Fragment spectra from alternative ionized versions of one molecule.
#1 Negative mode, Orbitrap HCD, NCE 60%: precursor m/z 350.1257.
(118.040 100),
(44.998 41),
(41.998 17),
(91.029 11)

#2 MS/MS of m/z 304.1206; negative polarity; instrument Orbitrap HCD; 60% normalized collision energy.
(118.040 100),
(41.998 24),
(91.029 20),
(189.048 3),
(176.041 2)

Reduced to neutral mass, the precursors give 305.1275 from 350.1257 as [M+HCOO]-, 305.1279 from 304.1206 as [M-H]-.
What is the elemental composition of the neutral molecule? C17H15N5O. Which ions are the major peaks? from the [M+HCOO]- precursor, 41.998 CNO-. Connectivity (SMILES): O=C(NCCc1c[nH]c2ccccc12)c1ccc2nccn2n1.
